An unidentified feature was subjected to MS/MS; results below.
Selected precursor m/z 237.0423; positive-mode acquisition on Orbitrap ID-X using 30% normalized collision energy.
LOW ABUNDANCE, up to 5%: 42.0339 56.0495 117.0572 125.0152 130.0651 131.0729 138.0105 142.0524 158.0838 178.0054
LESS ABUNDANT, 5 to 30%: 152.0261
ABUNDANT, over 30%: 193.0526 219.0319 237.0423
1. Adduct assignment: [M+H]+
2. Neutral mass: 236.0353
3. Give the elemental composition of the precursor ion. C11H10ClN2O2+
4. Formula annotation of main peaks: 219.0319 C11H8ClN2O+, 193.0526 C10H10ClN2+
5. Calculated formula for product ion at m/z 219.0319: C11H8ClN2O+
6. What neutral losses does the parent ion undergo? H2O (water) to 219.0319; CO2 (carbon dioxide) to 193.0526
7. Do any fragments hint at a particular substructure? 125.0152 = chlorobenzyl
8. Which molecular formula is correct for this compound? C11H9ClN2O2
9. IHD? 8
10. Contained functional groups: carboxylic acid, benzene ring, pyrazole, aryl chloride
11. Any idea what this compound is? 3-(2-chlorophenyl)-1-methyl-1H-pyrazole-4-carboxylic acid
12. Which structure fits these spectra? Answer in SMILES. Cn1cc(C(=O)O)c(-c2ccccc2Cl)n1
